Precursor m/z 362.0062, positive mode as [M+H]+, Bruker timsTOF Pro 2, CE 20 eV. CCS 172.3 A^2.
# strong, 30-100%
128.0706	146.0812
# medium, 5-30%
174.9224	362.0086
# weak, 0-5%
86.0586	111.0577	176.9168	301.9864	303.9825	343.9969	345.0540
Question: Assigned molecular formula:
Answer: C13H16BrNO4S
Question: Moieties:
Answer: carboxylic acid; amide; morpholine; thiophene; aryl bromide
Question: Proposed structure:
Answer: O=C(O)CC1CN(C(=O)CCc2cc(Br)cs2)CCO1
